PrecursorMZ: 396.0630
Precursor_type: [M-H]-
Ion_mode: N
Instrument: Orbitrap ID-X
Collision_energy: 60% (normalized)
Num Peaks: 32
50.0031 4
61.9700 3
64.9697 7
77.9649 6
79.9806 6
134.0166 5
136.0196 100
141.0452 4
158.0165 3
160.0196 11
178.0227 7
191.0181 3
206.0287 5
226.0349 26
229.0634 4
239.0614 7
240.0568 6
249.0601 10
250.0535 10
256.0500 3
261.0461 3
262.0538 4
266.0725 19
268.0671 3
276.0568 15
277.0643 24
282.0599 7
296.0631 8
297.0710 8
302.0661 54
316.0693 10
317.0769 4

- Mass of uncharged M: 397.0708
- Which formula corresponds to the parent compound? C17H14F3N3O3S
- Degrees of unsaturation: 11
- Can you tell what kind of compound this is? Azoles / Pyrazoles
- Any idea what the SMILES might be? COc1ccc(-c2cc(C(F)F)nn2-c2ccc(S(N)(=O)=O)cc2)cc1F
- Any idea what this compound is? Deracoxib
